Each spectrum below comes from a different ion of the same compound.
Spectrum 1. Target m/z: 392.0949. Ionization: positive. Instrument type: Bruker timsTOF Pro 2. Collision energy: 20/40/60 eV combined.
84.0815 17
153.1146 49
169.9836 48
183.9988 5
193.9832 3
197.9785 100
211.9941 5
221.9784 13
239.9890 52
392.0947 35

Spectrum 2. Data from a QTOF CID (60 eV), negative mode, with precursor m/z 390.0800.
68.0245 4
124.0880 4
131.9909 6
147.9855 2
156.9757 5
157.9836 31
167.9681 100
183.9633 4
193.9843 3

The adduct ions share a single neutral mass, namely 391.0876 from 392.0949 as [M+H]+; 391.0873 from 390.0800 as [M-H]-.
{"formula": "C17H18ClN5O2S", "fragments": "from the [M-H]- precursor, 167.9681 C7H3ClNS-, 157.9836 C6H5ClNS-, 156.9757 C9HOS-, 131.9909 C7H2NS-, 124.0880 C6H10N3-", "name": "6-chloro-2-{2-oxo-2-[4-(1H-1,2,4-triazol-1-yl)piperidin-1-yl]ethyl}-3,4-dihydro-2H-1,4-benzothiazin-3-one", "smiles": "O=C1Nc2cc(Cl)ccc2SC1CC(=O)N1CCC(n2cncn2)CC1"}
